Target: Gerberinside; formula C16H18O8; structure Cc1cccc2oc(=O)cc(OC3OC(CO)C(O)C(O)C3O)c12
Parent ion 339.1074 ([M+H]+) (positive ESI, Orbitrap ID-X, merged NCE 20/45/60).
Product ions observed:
mz,intensity,formula
68.997,3,C3HO2+
79.054,5,
95.049,2,
105.070,6,
109.065,3,
135.044,36,C8H7O2+
177.055,100,C10H9O3+
